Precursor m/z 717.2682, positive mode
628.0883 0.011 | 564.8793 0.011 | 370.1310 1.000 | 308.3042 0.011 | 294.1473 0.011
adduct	[2M+Na]+
formula	C18H22ClN3O2
rdbe	9
instrument	Bruker timsTOF Pro 2
collision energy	20 eV
ccs	262.3
